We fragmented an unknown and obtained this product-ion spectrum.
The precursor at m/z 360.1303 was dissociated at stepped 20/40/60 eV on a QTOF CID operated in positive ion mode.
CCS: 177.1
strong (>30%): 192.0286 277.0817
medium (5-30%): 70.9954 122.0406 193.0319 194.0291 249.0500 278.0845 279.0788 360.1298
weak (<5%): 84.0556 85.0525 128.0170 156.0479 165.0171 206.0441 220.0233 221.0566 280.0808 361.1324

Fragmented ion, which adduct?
[M+H]+
What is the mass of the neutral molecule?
359.1216
Formula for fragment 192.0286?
C10H7FNS+
Which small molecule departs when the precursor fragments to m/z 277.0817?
C3H5N3
What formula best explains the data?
C17H18FN5OS
Total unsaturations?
11
Moieties:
tertiary amine; benzene ring; morpholine; thiazole; aryl fluoride
Which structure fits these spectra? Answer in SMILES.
c1cccc(-c2nc(CN3CCOCC3c3ncnn3C)cs2)c1F
